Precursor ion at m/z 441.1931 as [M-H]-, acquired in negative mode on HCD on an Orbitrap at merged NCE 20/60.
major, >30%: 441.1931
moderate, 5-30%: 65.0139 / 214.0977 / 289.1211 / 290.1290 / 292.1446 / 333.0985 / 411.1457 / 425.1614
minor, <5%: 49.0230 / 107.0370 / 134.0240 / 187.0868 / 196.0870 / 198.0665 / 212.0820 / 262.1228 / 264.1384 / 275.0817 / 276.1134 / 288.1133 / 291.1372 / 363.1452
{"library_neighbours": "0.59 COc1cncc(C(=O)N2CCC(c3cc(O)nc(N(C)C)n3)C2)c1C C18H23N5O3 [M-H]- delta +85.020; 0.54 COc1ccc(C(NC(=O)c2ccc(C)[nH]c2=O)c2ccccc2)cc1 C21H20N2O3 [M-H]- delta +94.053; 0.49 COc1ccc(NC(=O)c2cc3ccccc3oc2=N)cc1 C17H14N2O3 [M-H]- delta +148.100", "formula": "C26H26N4O3", "smiles": "COc1cccc(NC(=O)c2cnn3c2NC2=C(C(=O)CC(C)(C)C2)C3c2ccccc2)c1"}
